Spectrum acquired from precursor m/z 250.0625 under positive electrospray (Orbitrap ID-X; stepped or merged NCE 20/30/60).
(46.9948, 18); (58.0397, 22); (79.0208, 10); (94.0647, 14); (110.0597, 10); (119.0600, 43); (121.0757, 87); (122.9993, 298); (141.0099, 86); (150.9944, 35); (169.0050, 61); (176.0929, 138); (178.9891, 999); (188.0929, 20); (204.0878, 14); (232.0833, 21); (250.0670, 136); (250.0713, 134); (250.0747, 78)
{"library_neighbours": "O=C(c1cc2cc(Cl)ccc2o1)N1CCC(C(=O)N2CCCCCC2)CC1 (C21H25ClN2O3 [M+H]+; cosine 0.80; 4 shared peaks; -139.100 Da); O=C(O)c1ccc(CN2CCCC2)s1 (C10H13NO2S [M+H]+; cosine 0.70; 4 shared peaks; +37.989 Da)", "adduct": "[M+H-H2O]+", "formula": "C13H14ClNO3", "fragments": "178.9891 C9H4ClO2+; 150.9944 C8H4ClO+; 122.9993 C7H4Cl+", "smiles": "CC(C)(O)CNC(=O)c1ccc(Cl)c2occc12"}
